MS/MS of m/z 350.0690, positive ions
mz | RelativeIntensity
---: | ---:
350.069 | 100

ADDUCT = [M+H]+
NEUTRAL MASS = 349.0618
FORMULA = C19H12ClN3O2
PRECURSOR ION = C19H13ClN3O2+
INSTRUMENT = Orbitrap ID-X
COLLISION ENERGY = 20% (normalized)
